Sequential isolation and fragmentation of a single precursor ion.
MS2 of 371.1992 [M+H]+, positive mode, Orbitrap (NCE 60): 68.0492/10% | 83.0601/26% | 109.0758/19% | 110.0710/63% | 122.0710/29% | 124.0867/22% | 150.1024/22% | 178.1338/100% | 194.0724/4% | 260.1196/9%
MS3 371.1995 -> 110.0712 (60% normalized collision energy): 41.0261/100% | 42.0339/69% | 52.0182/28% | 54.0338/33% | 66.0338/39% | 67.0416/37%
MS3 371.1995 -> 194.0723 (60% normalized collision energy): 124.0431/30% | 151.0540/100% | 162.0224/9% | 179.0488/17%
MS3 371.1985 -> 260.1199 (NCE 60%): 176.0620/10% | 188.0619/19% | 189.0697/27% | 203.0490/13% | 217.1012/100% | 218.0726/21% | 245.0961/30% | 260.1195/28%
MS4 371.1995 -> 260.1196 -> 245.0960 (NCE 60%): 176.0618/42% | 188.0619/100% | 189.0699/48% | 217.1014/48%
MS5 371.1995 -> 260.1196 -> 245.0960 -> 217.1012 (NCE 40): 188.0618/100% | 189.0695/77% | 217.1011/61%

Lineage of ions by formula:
C19H24FN6O+ -(C14H16FN3O)-> C5H8N3+
C19H24FN6O+ -(C10H15N3)-> C9H9FN3O+
C19H24FN6O+ -(C5H9N3)-> C14H15FN3O+ -(CH3)-> C13H12FN3O+ -(CO)-> C12H12FN3+
What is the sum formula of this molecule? C19H23FN6O. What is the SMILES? COc1ccc2c(NC3CCCN(c4cc(C)nn4C)C3)ncnc2c1F.
